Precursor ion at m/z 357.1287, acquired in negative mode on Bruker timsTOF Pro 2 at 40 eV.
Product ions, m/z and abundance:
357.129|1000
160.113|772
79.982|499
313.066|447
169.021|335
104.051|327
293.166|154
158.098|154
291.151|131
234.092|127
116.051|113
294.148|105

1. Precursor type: [M-H]-
2. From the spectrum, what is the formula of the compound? C19H22N2O3S
3. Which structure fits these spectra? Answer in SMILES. c1(S(N)(=O)=O)ccc(C)cc1C(=O)N1CC(C(C)C)c2ccccc21
